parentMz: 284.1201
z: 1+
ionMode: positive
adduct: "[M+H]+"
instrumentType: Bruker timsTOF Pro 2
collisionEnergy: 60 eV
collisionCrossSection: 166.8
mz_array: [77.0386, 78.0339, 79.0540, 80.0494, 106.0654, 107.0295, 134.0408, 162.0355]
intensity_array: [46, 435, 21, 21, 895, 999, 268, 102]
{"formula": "C16H14FN3O", "smiles": "n1ccccc1C(C)NC(=O)c1cc2c(F)cccc2[nH]1"}
